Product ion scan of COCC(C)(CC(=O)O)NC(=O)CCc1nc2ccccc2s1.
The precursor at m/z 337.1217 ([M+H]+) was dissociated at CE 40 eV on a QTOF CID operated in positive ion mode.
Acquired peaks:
<peaks>
99.044 0.05 = C5H7O2+
109.011 0.03
113.060 0.03 = C6H9O2+
148.022 0.47 = C8H6NS+
150.019 0.02
162.038 0.54 = C9H8NS+
164.035 0.03
189.049 0.09 = C10H9N2S+
190.033 1.00 = C10H8NOS+
192.030 0.05
</peaks>
CCS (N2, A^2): 177.5
